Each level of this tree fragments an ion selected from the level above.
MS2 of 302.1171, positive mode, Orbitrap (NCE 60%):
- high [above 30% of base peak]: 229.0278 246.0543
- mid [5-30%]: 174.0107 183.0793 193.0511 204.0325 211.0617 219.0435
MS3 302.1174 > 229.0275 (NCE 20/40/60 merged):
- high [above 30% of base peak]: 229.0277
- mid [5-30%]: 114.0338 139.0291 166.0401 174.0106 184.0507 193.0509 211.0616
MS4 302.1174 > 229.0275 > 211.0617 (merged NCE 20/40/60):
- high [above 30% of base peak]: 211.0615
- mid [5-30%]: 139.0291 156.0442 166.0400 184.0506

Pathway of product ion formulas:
C15H17ClN5+ -(C4H11N)-> C11H6ClN4+
Note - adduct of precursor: [M+H]+. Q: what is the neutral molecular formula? C15H16ClN5. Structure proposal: CC(C)(C)n1nc(-c2ccc(Cl)cc2)c2c(N)ncnc21. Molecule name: PP-2.
